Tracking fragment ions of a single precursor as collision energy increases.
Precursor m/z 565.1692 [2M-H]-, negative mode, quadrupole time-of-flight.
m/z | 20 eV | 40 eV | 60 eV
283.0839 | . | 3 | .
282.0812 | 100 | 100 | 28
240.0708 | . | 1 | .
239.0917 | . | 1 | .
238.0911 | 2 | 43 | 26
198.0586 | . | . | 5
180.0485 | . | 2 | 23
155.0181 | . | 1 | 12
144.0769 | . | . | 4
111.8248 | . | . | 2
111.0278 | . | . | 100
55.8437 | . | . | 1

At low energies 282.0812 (C13H16NO4S-) dominates the spectrum; 111.0278 (C6H7S-) does so at high energies.
- Which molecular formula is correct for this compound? C13H17NO4S
- Identify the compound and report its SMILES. C1(CC(=O)O)COCCN1C(=O)c1cc(C)sc1C
